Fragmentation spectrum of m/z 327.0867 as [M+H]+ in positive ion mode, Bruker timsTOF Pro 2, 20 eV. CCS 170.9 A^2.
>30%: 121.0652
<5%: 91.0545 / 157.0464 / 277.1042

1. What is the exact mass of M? 326.0788
2. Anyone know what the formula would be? C16H16F2O3S
3. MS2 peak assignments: 121.0652 C8H9O+
4. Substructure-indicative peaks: 91.0545 = benzyl/tropylium
5. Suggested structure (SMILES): COc1cccc(CS(=O)Cc2cccc(OC(F)F)c2)c1
6. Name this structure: 1-({[3-(difluoromethoxy)phenyl]methanesulfinyl}methyl)-3-methoxybenzene
